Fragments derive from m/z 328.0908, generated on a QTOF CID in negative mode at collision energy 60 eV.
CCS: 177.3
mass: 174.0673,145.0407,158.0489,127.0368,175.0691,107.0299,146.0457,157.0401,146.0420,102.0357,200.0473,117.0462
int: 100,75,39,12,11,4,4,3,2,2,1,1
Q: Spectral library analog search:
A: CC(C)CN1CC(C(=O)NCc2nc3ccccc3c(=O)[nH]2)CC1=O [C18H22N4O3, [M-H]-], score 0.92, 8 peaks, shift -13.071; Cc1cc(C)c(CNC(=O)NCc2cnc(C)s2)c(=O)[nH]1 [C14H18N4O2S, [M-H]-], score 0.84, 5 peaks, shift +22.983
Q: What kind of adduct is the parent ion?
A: [M-H]-
Q: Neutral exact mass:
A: 329.0976
Q: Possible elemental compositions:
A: C10H13F2N9S (-0.6 ppm), C17H13F2N3O2 (+1.5 ppm), C15H18F2NO3P (-3.5 ppm), C12H22ClFNO4P (+6.6 ppm); 61 CHNOPSFCl formulas within 10 ppm
Q: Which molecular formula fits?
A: C17H13F2N3O2
Q: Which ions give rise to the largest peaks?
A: 174.0673 C9H8N3O-, 158.0489 C9H6N2O-, 145.0407 C8H5N2O-, 127.0368 C7H5F2-, 107.0299 C7H4F-
Q: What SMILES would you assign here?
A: O=C(Cc1ccc(F)c(F)c1)NCc1nc2ccccc2c(=O)[nH]1
